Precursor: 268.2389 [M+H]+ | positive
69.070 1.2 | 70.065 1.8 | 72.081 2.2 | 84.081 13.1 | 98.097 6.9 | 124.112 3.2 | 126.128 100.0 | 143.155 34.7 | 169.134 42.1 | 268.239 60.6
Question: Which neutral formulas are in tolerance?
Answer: C15H29N3O (+2.1 ppm), C8H26FN9 (+7.9 ppm)
Question: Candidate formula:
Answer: C15H29N3O
Question: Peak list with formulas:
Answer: 169.134 C9H17N2O+, 143.155 C8H19N2+, 126.128 C8H16N+
Question: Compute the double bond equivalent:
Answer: 3
Question: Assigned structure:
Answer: C=CCC(CC)NC(=O)NC1CCN(CCC)CC1
Question: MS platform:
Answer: Bruker timsTOF Pro 2
Question: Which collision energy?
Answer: stepped 20/40/60 eV
Question: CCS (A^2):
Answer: 167.3
